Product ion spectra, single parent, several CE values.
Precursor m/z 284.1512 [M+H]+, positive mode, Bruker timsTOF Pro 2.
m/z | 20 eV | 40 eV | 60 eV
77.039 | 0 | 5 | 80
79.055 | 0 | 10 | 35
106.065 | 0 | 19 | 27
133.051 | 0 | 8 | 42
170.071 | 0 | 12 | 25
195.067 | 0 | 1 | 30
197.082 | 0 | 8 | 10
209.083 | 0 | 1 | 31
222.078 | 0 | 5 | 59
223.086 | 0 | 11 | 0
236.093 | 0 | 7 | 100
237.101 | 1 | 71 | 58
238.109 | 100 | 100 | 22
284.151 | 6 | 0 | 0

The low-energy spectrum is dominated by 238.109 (C13H12N5+), the high-energy spectrum by 236.093 (C13H10N5+).
Interpreted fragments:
238.109 C13H12N5+, 236.093 C13H10N5+, 222.078 C12H8N5+, 209.083 C12H9N4+, 195.067 C11H7N4+, 133.051 C6H5N4+, 106.065 C7H8N+, 79.055 C6H7+
State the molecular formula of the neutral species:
C15H17N5O
Annotation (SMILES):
CCOCc1cccc(Nc2ncnc3c2ncn3C)c1
